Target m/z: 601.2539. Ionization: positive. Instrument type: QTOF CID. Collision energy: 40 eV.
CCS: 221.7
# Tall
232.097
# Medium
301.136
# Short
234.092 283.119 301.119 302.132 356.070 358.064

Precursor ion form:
[2M+H]+
Give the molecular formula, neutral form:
C15H16N4O3
Molecular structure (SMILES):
O=C(O)c1cccc(C(=O)N2CCCC2Cn2cncn2)c1
